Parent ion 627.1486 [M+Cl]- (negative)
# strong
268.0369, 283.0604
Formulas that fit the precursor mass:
C28H32O14 (0.0 ppm), C24H27F6N6O3P (+0.9 ppm), C19H38Cl2F3N4O7P (-2.6 ppm); 415 CHNOPSFCl formulas within 5 ppm
Best-fit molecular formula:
C28H32O14
Which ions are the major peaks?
283.0604 C16H11O5-; 268.0369 C15H8O5-
Rings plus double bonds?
13
Pathway/superclass/class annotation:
Shikimates and Phenylpropanoids; Flavonoids
Translate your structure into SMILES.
COc1ccc(-c2cc(=O)c3c(O)cc(OC4OC(COC5OC(C)C(O)C(O)C5O)C(O)C(O)C4O)cc3o2)cc1
Substance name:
Linarin
Occurs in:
Buddleja officinalis, Cirsium japonicum, Chrysanthemum x morifolium, Buddleja globosa and 28 more
Instrument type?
Orbitrap ID-X
Energy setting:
NCE 60%
